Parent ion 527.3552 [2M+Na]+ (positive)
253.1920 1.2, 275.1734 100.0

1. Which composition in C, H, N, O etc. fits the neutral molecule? C14H24N2O2
2. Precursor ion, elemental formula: C28H48N4NaO4+
3. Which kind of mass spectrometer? Bruker timsTOF Pro 2
4. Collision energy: stepped 20/40/60 eV
5. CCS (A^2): 237.0
